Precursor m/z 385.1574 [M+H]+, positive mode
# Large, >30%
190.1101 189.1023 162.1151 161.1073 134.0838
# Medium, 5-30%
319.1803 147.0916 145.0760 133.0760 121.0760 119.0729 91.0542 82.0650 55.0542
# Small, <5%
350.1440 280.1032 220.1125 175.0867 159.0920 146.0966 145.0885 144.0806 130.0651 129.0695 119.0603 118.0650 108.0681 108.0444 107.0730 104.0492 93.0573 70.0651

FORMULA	C21H24N2O3S
FRAGMENTS	189.1023 C11H13N2O+, 161.1073 C10H13N2+, 134.0838 C8H10N2+
SMILES	O=C1CCCCN1c1cccc(NS(=O)(=O)c2ccc3c(c2)CCCC3)c1
INSTRUMENT	Orbitrap ID-X
COLLISION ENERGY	NCE 60
